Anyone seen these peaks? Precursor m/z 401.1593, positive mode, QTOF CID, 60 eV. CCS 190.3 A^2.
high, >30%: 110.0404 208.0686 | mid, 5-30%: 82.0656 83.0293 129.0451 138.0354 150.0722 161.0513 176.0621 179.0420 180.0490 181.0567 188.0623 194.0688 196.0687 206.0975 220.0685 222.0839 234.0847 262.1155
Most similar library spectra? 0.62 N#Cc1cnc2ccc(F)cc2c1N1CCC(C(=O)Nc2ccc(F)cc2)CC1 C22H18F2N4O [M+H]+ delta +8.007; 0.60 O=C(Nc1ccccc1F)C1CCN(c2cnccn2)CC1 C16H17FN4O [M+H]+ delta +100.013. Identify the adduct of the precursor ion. [M+H]+. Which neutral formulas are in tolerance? C10H22ClF5N8O (-1.3 ppm), C21H19F3N4O (+2.3 ppm), C14H30FN4O2PS2 (-2.9 ppm), C10H25ClF4N8S (-6.8 ppm), C21H25ClN4S (+7.9 ppm); 136 CHNOPSFCl formulas within 10 ppm. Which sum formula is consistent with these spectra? C21H19F3N4O. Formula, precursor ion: C21H20F3N4O+. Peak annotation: 208.0686 C10H8F2N3+; 129.0451 C8H5N2+; 110.0404 C6H5FN+. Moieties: amide; benzene ring; piperidine; pyrimidine; aryl fluoride. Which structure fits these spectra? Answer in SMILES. O=C(Nc1ccc(F)cc1)C1CCN(c2nc(C(F)F)nc3ccccc23)CC1. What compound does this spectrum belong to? 1-[2-(difluoromethyl)quinazolin-4-yl]-N-(4-fluorophenyl)piperidine-4-carboxamide.
